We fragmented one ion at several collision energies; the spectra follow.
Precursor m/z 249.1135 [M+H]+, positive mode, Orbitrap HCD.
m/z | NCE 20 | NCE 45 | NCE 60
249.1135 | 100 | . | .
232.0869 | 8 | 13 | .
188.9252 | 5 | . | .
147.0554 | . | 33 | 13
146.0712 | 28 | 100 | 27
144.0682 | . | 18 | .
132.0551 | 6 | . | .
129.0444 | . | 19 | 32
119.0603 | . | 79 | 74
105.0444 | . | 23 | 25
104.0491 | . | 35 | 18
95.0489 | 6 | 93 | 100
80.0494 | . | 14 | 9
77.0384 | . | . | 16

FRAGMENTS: 232.0869 C15H10N3+, 144.0682 C9H8N2+, 129.0444 C8H5N2+, 105.0444 C6H5N2+, 77.0384 C6H5+
FORMULA: C15H12N4
SMILES: Cc1nc2ccccc2nc1N=Nc1ccccc1
